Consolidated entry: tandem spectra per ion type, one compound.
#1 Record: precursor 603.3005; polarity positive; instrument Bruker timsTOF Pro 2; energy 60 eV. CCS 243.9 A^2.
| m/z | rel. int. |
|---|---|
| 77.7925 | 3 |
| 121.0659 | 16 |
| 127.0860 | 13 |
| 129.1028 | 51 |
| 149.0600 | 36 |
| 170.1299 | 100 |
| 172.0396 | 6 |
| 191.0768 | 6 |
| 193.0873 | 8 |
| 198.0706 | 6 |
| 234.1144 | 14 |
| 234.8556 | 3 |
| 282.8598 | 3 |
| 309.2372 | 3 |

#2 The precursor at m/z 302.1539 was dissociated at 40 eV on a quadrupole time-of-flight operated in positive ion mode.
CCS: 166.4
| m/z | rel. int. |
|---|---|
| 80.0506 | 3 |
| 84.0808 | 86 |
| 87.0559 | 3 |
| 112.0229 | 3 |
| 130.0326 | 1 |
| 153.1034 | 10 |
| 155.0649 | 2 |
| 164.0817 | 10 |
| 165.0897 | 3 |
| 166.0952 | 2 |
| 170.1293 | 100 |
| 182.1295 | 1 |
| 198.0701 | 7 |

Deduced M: 301.1466 from 603.3005 as [2M+H]+, 301.1466 from 302.1539 as [M+H]+.
Formula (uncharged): C13H23N3O3S. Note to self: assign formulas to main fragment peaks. from the [M+H]+ precursor, 198.0701 C8H12N3OS+; 170.1293 C8H16N3O+; 153.1034 C8H13N2O+; 87.0559 C3H7N2O+; 84.0808 C5H10N+. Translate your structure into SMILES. CC1(CS(=O)(=O)N2CCCC(N3CCNC3=O)C2)CC1.
